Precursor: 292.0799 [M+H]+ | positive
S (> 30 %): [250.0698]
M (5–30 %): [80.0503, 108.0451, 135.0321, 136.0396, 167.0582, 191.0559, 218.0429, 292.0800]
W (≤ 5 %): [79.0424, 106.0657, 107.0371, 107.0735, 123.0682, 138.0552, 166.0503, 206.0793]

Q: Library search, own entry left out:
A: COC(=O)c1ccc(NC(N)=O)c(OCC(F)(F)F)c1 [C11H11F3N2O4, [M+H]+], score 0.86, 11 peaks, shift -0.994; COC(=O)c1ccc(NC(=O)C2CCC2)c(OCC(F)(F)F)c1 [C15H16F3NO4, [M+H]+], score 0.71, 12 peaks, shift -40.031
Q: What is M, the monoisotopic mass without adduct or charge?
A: 291.0718
Q: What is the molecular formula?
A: C12H12F3NO4
Q: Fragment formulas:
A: 250.0698 C10H11F3NO3+, 218.0429 C9H7F3NO2+, 191.0559 C8H8F3NO+, 167.0582 C8H9NO3+, 136.0396 C7H6NO2+
Q: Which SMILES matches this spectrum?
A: c1c(C(=O)OC)ccc(NC(C)=O)c1OCC(F)(F)F
Q: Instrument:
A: Bruker timsTOF Pro 2
Q: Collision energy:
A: 20/40/60 eV combined
Q: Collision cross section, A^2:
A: 161.1
